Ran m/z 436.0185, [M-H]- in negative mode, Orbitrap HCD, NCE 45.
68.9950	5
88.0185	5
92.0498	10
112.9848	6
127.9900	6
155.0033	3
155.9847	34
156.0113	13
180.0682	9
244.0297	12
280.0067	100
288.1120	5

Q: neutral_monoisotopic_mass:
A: 437.0271
Q: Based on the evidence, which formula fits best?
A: C18H16ClN3O4S2
Q: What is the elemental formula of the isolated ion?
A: C18H15ClN3O4S2-
Q: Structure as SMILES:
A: Nc1cc(Cl)c(S(=O)(=O)Nc2ccccc2)cc1S(=O)(=O)Nc1ccccc1
